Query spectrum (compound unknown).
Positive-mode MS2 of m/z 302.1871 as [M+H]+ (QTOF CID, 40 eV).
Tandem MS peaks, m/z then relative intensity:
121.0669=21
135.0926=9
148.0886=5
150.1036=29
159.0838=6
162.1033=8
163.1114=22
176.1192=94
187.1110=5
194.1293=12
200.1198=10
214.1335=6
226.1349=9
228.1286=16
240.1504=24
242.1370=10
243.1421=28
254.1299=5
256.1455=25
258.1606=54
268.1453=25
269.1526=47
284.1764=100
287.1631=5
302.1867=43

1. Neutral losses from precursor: H2O (water) to 284.1764
2. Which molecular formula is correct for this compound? C17H23N3O2
3. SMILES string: COc1ccc(Cc2c(C)nc(N(C)CCO)nc2C)cc1
4. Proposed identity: 2-({5-[(4-methoxyphenyl)methyl]-4,6-dimethylpyrimidin-2-yl}(methyl)amino)ethan-1-ol
